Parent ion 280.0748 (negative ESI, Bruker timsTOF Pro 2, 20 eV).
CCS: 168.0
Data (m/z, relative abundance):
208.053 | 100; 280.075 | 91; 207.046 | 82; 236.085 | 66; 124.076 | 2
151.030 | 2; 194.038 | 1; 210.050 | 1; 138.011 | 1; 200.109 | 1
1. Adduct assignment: [M-H]-
2. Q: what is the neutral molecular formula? C14H16ClNO3
3. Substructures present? carboxylic acid; amide; benzene ring; aryl chloride
4. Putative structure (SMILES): CCN(CC(=O)O)C(=O)C1(c2cccc(Cl)c2)CC1
